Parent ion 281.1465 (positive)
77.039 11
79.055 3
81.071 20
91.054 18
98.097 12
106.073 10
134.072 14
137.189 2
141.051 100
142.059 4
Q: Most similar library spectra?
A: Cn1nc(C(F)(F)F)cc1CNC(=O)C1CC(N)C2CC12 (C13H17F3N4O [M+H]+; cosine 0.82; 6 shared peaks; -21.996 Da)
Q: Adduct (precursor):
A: [M+H-H2O]+
Q: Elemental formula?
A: C15H20F2N2O2
Q: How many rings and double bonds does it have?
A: 6
Q: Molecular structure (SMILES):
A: C(=O)(NCc1ccc(C(F)F)cc1)NCC1CCC(O)C1
Q: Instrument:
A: Bruker timsTOF Pro 2
Q: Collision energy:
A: 40 eV
Q: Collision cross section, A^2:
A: 164.1
